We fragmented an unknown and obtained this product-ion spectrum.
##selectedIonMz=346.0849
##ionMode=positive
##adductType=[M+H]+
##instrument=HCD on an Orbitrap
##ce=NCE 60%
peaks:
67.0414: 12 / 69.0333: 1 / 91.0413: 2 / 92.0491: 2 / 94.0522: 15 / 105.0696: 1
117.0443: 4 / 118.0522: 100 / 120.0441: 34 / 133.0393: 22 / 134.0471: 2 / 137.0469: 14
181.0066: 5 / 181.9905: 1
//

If [M+H]+ is correct, the neutral compound is 346.0849 - 1.0073 = 345.0776 Da.
5 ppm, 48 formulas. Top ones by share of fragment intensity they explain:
C11H16ClN7O2S +0.4 ppm, 100%
C10H16N7O3PS +1.0 ppm, 100%
C13H13F2N3O6 +1.1 ppm, 97%
C16H15N3O4S -2.0 ppm, 100%
C15H13FN5O2P -4.2 ppm, 99%
Tie-break: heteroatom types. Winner C16H15N3O4S (-2.0 ppm, RDBE 11); runner-up C11H16ClN7O2S needs more element kinds.
Fragment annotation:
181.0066 C7H5N2O2S+, loss of C9H11NO2
137.0469 C7H7NO2+, loss of C9H9N2O2S
120.0441 C7H6NO+, loss of C9H10N2O3S
118.0522 C7H6N2+, loss of C9H10NO4S
117.0443 C7H5N2+, loss of C9H11NO4S
Annotation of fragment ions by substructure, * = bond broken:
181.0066 *S(=O)(=O)c1c[nH]c2ncccc12
137.0469 *Nc1ccc(C(=O)O*)cc1
120.0441 *Nc1ccc(C(*)=O)cc1
118.0522 *c1c[nH]c2ncccc12
Spectrum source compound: CCOC(=O)c1ccc(NS(=O)(=O)c2c[nH]c3ncccc23)cc1, C16H15N3O4S.
